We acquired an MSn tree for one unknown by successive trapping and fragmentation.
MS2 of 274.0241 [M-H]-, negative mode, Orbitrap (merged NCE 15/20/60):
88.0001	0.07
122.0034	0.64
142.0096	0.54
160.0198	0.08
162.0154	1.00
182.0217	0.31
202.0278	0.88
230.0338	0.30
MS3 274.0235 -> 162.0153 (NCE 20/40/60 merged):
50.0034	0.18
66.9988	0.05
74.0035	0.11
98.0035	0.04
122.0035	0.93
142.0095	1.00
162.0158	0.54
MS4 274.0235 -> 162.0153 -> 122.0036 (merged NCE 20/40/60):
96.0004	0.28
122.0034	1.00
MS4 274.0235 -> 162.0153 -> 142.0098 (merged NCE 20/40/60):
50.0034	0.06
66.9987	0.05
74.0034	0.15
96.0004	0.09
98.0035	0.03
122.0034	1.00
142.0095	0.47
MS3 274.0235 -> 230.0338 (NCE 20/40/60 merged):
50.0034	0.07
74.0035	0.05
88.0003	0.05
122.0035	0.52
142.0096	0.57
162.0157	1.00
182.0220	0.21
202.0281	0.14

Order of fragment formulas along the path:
C10H4F4N3O2- -(CO2)-> C9H4F4N3-
FORMULA: C10H5F4N3O2
SMILES: O=C(O)c1nnn(-c2cccc(F)c2)c1C(F)(F)F
